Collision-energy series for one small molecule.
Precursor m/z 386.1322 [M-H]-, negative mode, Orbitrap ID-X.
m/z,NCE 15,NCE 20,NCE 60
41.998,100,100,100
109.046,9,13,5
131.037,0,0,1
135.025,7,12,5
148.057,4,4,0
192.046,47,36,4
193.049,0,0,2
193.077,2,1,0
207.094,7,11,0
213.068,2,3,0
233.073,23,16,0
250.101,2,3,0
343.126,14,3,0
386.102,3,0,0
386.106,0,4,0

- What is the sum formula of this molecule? C20H19F2N3O3
- Structural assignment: O=C(Cc1cccc(F)c1)NCC(=O)N1CCNC(=O)C1c1ccccc1F
- Which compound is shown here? 2-(3-fluorophenyl)-N-{2-[2-(2-fluorophenyl)-3-oxopiperazin-1-yl]-2-oxoethyl}acetamide
